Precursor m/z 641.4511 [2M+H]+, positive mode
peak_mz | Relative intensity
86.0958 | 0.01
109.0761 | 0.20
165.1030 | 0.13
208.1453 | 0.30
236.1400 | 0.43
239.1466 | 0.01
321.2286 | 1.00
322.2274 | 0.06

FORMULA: C17H28N4O2
FRAGMENTS: 321.2286 C17H29N4O2+, 236.1400 C12H18N3O2+, 208.1453 C11H18N3O+, 165.1030 C9H13N2O+, 109.0761 C6H9N2+
SMILES: Cc1n[nH]c(C)c1CC(C)C(=O)NC(C)C(=O)NC1CCCC1
INSTRUMENT: Bruker timsTOF Pro 2
COLLISION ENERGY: 20/40/60 eV combined
CCS: 256.1
